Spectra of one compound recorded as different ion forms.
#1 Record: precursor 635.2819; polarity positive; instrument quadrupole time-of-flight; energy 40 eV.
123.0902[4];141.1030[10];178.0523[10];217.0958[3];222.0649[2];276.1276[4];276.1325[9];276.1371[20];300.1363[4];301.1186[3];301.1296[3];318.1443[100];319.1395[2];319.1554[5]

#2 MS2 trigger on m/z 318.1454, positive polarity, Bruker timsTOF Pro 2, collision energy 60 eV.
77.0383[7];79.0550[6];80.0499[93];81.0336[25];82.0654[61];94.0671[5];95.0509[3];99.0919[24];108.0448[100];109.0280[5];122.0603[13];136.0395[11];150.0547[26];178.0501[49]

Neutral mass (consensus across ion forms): 317.1373 from 635.2819 as [2M+H]+, 317.1381 from 318.1454 as [M+H]+
What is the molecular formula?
C16H19N3O4
Exercise: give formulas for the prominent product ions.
from the [M+H]+ precursor, 178.0501 C9H8NO3+, 150.0547 C8H8NO2+, 108.0448 C6H6NO+, 82.0654 C5H8N+, 80.0499 C5H6N+
SMILES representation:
N(C(C)=O)c1ccc(O)c(C(=O)N2C3CCC2CC(=O)NC3)c1
